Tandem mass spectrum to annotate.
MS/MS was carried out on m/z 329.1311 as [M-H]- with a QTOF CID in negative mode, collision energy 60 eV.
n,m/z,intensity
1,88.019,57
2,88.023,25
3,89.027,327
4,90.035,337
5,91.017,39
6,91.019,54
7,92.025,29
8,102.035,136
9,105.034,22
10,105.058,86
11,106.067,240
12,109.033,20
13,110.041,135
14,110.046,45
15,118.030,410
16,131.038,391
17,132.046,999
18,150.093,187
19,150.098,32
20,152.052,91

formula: C18H19FN2O3
groups: amide; benzene ring; aryl fluoride
smiles: N(C(C)=O)c1cc(C(=O)Nc2cccc(COCC)c2)ccc1F
